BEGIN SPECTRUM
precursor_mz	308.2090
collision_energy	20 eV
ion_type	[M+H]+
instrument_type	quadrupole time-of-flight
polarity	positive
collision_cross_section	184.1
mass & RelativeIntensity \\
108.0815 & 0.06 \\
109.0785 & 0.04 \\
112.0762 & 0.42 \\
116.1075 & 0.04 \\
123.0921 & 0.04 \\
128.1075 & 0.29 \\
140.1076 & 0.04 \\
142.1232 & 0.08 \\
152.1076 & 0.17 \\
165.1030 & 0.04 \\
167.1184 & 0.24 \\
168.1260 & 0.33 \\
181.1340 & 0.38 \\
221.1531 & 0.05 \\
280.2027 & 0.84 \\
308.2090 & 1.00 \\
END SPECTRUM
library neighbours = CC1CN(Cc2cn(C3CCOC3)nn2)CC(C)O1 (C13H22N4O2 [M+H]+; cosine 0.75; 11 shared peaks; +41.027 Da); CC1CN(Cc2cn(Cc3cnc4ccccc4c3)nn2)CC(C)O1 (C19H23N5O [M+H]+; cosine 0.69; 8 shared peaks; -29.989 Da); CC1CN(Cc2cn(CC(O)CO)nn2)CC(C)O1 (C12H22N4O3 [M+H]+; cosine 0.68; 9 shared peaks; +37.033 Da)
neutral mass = 307.2008
formula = C15H25N5O2
smiles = c1c(CN2CC(C)OC(C)C2)nnn1CC(=O)NCC1CC1
